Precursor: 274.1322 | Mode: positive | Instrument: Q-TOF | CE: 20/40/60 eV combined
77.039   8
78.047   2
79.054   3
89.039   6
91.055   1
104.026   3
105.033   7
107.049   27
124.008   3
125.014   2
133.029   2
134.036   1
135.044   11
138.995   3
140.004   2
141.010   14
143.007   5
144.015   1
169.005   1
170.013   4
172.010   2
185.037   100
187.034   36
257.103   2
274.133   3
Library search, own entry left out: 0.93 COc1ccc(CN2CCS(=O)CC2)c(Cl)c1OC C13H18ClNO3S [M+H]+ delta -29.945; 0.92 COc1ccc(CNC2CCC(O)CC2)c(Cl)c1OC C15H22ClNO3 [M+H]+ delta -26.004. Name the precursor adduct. [M+H]+. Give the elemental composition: C12H20ClN3O2. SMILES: c1cc(OC)c(OC)c(Cl)c1CNC(CN)CN.
